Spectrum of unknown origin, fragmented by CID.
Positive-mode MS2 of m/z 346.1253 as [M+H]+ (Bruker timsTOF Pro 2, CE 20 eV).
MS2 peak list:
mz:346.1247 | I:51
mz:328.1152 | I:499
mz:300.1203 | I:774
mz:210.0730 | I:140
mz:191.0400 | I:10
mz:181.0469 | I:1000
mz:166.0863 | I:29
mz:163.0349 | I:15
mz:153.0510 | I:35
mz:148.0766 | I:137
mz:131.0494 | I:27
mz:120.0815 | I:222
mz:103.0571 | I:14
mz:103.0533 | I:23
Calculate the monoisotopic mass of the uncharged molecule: 345.1176
Ion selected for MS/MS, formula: C19H18F2NO3+
Exercise: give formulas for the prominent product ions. 328.1152 C19H16F2NO2+, 300.1203 C18H16F2NO+, 210.0730 C11H10F2NO+, 181.0469 C10H7F2O+, 153.0510 C9H7F2+
Give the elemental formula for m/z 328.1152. C19H16F2NO2+
Loss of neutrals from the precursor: H2O (water) to 328.1152; CH2O2 (formic acid (or H2O + CO)) to 300.1203
State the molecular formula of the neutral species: C19H17F2NO3
RDB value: 11
functional_groups: carboxylic acid, amide, benzene ring, aryl fluoride
Output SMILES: O=C(O)C(CNC(=O)C1CC1c1cccc(F)c1F)c1ccccc1
